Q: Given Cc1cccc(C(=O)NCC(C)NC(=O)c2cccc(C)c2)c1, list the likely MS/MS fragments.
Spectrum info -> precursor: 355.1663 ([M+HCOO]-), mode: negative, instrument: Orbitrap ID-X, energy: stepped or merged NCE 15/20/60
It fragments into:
strong (>30%): 44.9977 309.1609 [C19H21N2O2-]
medium (5-30%): 41.9980 [CNO-] 134.0605 [C8H8NO-]
